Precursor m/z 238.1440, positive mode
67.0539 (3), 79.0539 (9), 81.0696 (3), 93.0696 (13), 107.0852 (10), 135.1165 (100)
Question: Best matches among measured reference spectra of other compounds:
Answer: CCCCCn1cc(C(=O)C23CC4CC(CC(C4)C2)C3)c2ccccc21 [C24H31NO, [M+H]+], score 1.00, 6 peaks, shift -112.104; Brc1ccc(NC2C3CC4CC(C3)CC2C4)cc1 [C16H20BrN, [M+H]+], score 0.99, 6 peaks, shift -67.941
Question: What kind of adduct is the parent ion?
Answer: [M+H]+
Question: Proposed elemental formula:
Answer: C13H19NO3
Question: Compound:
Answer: 1-adamantecarboxylic acid glycine
Question: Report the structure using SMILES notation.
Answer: O=C(O)CNC(=O)C12CC3CC(CC(C3)C1)C2
Question: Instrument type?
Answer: Orbitrap ID-X
Question: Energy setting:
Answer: 60% (normalized)
